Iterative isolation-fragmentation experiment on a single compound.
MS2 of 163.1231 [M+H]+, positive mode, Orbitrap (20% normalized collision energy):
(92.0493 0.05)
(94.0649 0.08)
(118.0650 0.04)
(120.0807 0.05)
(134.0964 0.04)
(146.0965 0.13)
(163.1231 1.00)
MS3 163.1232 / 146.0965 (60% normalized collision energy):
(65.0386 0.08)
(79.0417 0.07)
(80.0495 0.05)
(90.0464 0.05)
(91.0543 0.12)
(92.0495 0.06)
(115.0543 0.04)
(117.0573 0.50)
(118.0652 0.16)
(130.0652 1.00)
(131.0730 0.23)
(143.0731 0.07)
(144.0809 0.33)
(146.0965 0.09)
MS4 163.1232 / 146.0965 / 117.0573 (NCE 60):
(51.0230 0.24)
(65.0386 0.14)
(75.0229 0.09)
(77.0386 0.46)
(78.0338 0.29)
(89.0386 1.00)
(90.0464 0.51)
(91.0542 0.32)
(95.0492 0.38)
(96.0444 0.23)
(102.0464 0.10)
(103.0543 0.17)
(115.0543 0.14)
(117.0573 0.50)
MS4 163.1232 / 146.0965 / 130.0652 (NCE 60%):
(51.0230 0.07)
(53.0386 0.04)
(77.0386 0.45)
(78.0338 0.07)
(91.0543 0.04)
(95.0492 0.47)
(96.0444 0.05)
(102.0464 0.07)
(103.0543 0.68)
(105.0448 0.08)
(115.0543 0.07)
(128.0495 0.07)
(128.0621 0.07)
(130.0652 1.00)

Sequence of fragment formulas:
C10H15N2+, minus H3N gives C10H12N+, minus C2H5 gives C8H7N+
C10H15N2+, minus H3N gives C10H12N+, minus CH4 gives C9H8N+
FORMULA	C10H14N2
CLASS	Alkaloids and derivatives
SMILES	c1cncc(C2CCCCN2)c1
NAME	3-(piperidin-2-yl)pyridine
